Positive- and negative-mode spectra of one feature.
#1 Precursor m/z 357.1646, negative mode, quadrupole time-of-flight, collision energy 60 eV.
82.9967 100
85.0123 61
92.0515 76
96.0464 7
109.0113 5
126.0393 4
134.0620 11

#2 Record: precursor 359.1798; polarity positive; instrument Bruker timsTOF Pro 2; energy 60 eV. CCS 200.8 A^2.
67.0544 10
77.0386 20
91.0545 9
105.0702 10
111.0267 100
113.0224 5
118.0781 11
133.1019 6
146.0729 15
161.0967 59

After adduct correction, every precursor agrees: 358.1719 from 357.1646 as [M-H]-, 358.1725 from 359.1798 as [M+H]+.
FORMULA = C20H26N2O2S
FRAGMENTS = from the [M-H]- precursor, 134.0620 C8H8NO-; 96.0464 C5H6NO-; 92.0515 C6H6N-; 85.0123 C4H5S-; 82.9967 C4H3S-
NAME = 3-[(4-tert-butylphenyl)formamido]-N-[1-(thiophen-2-yl)ethyl]propanamide
SMILES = CC(NC(=O)CCNC(=O)c1ccc(C(C)(C)C)cc1)c1cccs1
